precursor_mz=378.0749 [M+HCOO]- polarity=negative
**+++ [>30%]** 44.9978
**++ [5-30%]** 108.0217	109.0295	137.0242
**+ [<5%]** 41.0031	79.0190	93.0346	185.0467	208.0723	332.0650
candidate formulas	C17H16ClNO4 (-0.3 ppm), C11H8F5N7 (+1.7 ppm), C10H13ClFN7O3 (+4.4 ppm); 38 CHNOPSFCl formulas within 5 ppm
formula	C17H16ClNO4
smiles	O=C(Cc1ccc(Cl)cc1)NCCOc1ccc2c(c1)OCO2
instrument	Orbitrap ID-X, MSn scans merged into one pseudo-MS2
collision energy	NCE 15/20/40/60 merged
